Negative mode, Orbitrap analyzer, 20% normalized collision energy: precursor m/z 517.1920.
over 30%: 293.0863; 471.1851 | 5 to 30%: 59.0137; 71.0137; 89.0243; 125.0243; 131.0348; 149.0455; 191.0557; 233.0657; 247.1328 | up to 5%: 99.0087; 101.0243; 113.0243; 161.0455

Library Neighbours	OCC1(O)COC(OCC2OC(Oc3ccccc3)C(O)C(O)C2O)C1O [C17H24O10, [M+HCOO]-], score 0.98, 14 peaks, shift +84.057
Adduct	[M+HCOO]-
Formula	C22H32O11
Fragments	471.1851 C22H31O11-, 293.0863 C11H17O9-, 89.0243 C3H5O3-
Rdbe	7
Groups	phenol; alcohol; glycoside; benzene ring; prenyl
Smiles	CC(C)=CCc1cc(OC2OC(COC3OCC(O)(CO)C3O)C(O)C(O)C2O)ccc1O
